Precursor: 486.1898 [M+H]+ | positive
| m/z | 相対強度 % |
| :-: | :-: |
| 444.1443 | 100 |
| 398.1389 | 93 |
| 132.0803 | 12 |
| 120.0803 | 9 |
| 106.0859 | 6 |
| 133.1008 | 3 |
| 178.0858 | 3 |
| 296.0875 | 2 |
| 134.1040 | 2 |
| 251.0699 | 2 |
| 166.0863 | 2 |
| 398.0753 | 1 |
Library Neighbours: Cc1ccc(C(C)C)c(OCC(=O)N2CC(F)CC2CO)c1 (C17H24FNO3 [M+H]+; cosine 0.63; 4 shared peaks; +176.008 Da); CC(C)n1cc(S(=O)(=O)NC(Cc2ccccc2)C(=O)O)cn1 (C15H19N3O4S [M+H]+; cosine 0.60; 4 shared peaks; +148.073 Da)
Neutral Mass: 485.1838
Formula: C29H27NO6
Fragments: 444.1443 C26H22NO6+; 398.1389 C25H20NO4+; 178.0858 C10H12NO2+; 133.1008 C10H13+; 132.0803 C9H10N+; 120.0803 C8H10N+
Groups: ester, amide, benzene ring
Smiles: C(=O)(OC(C)C)C(Cc1ccccc1)NC(=O)COc1ccc2c(-c3ccccc3)cc(=O)oc2c1
Name: EiM07-30168
Instrument: Orbitrap ID-X
Collision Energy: NCE 20%
